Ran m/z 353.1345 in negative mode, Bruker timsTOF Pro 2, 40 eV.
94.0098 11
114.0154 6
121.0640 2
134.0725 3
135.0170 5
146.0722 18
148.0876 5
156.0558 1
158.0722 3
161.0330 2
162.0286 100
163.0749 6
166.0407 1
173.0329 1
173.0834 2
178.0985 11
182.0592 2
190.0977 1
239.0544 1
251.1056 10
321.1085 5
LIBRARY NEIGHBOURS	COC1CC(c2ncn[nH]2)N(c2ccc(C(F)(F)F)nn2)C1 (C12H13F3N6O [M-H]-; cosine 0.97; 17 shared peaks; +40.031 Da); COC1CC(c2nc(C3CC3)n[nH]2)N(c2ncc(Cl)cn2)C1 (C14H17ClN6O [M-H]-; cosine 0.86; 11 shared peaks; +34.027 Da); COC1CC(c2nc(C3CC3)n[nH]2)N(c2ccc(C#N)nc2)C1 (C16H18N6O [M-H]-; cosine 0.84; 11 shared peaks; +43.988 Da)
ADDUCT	[M-H]-
NEUTRAL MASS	354.1416
CANDIDATE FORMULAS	C17H20F6O (-0.2 ppm), C15H17F3N6O (+0.5 ppm), C12H18F4N6O2 (-2.7 ppm), C20H22N2O2S (+4.5 ppm); 77 CHNOPSFCl formulas within 10 ppm
FORMULA	C15H17F3N6O
SMILES	COC1CC(c2nc(C3CC3)n[nH]2)N(c2ccc(C(F)(F)F)nn2)C1
